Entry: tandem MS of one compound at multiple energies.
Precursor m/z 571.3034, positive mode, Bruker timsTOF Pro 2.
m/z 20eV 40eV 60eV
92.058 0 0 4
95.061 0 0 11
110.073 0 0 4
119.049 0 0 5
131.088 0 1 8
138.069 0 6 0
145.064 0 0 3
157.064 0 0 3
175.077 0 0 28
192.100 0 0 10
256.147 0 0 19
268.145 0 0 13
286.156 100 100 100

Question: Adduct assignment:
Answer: [2M+H]+
Question: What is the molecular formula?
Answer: C16H19N3O2
Question: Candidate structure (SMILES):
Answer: Cc1n[nH]c(C)c1NC(=O)c1cccc(C2CCOC2)c1
